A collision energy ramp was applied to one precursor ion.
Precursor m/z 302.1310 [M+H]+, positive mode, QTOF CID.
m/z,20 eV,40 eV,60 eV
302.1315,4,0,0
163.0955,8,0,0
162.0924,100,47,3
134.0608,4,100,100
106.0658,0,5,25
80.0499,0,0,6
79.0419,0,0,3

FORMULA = C16H16FN3O2
SMILES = O=C(NC1CCCOC1c1ccncc1)c1cncc(F)c1
NAME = 5-fluoro-N-[(2R,3S)-2-(pyridin-4-yl)oxan-3-yl]pyridine-3-carboxamide
